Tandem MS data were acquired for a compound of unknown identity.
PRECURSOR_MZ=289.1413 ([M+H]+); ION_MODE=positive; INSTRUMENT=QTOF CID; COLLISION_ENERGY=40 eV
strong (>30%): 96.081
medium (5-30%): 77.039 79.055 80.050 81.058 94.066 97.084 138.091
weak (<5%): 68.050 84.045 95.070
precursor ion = C13H17N6O2+
fragments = 96.081 C6H10N+; 94.066 C6H8N+; 81.058 C5H7N+
formula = C13H16N6O2
rdbe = 9
name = 6-[(5-tert-butyl-1,3-oxazol-2-yl)methyl]-3-methyl-3H,6H,7H-[1,2,3]triazolo[4,5-d]pyrimidin-7-one
smiles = CC(C)(C)c1cnc(Cn2cnc3c(nnn3C)c2=O)o1
